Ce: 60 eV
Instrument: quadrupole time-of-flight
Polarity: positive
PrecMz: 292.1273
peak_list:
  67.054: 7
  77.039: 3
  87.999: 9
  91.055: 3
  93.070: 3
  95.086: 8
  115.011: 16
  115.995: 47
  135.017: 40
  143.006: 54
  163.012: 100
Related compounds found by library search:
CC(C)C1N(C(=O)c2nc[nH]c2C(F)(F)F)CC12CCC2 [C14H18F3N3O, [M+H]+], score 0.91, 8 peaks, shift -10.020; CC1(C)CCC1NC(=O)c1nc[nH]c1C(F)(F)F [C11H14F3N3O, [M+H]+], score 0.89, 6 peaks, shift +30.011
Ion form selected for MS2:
[M+H]+
Formulas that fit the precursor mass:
C15H18FN3S (-1.8 ppm), C12H16F3N3O2 (+1.9 ppm), C9H17F4N3O3 (-2.0 ppm), C14H17N3O4 (-6.5 ppm); 22 CHNOPSFCl formulas within 10 ppm
Molecular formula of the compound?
C12H16F3N3O2
Precursor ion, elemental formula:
C12H17F3N3O2+
Major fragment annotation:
163.012 C5H2F3N2O+; 135.017 C4H2F3N2+; 95.086 C7H11+; 93.070 C7H9+; 67.054 C5H7+
Inferred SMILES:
O=C(NCC1CCCCC1O)c1nc[nH]c1C(F)(F)F
